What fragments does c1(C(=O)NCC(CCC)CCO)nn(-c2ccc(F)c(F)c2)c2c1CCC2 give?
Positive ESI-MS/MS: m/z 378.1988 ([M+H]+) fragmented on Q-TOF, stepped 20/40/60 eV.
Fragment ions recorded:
strong (>30%): 247.070 [C13H9F2N2O+] 378.200 [C20H26F2N3O2+]
medium (5-30%): 153.039 360.190 [C20H24F2N3O+]
weak (<5%): 114.129 [C7H16N+] 191.043 [C10H5F2N2+] 219.069 246.085 [C13H10F2N3+]
